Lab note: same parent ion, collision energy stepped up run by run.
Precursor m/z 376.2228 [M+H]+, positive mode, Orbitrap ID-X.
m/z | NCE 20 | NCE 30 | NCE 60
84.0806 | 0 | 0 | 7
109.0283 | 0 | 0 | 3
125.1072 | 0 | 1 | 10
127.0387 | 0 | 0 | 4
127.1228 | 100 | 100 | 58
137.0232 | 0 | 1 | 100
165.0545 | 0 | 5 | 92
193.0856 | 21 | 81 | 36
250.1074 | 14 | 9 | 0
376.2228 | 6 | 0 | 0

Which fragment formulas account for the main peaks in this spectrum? 250.1074 C13H16NO4+, 193.0856 C11H13O3+, 165.0545 C9H9O3+, 127.1228 C7H15N2+, 125.1072 C7H13N2+. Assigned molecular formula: C20H29N3O4. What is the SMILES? C(C)Oc1ccc(C(=O)NCC(=O)N2CCN3CCCC3C2)cc1OCC.
